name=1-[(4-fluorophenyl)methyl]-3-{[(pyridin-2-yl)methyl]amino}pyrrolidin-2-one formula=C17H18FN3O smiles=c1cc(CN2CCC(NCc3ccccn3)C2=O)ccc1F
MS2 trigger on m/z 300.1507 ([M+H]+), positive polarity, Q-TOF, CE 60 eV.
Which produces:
65.039 5
80.049 6 C5H6N+
83.029 12
92.050 44 C6H6N+
107.061 7 C6H7N2+
108.068 4 C6H8N2+
109.045 100 C7H6F+
118.065 2 C8H8N+
135.093 5
CCS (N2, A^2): 169.7
